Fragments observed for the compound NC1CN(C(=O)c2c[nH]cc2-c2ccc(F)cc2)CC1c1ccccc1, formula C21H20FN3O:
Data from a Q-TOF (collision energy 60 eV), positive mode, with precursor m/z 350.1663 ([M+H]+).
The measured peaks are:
91.055  3
115.055  3 "C9H7+"
117.071  7
127.055  4
128.063  11
129.071  27
133.046  100
134.041  5
140.052  8
146.097  11
159.049  3 "C10H6FN+"
160.057  65 "C10H7FN+"
188.052  48 "C11H7FNO+"
Collision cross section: 185.1
